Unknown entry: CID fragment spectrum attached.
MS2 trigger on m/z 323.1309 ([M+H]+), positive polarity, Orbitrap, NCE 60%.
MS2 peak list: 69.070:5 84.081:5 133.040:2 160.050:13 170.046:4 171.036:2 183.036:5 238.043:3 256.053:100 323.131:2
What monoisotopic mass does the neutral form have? 322.1241
Which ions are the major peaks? 256.053 C13H7FN3O2+, 160.050 C8H6N3O+, 84.081 C5H10N+, 69.070 C5H9+
Give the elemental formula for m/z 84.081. C5H10N+
What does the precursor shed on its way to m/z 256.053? C2H10FN
Which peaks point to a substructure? 84.081 = tetrahydropyridinium (piperidine type)
What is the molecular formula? C15H16F2N4O2
Annotated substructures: amide, benzene ring, piperidine
Which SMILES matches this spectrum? O=C(c1ncn(-c2ccc(OC(F)F)cc2)n1)N1CCCCC1
